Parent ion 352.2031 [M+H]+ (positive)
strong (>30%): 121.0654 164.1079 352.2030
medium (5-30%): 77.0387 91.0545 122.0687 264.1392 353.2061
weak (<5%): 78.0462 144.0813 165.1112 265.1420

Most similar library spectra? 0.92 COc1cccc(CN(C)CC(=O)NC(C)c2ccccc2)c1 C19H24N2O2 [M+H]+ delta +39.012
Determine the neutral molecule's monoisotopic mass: 351.1947
Candidate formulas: C16H28F3N3S (+0.6 ppm), C21H25N3O2 (+3.3 ppm), C16H31FNO4P (-4.7 ppm), C16H26ClN7 (+5.7 ppm), C15H30ClN3O4 (+9.5 ppm); 30 CHNOPSFCl formulas within 10 ppm
Predicted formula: C21H25N3O2
Total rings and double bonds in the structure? 11
Any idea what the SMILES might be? COc1cccc(CN(C)CC(=O)NCCc2c[nH]c3ccccc23)c1
MS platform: Bruker timsTOF Pro 2
CE: 20/40/60 eV combined
Collision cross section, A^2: 184.0
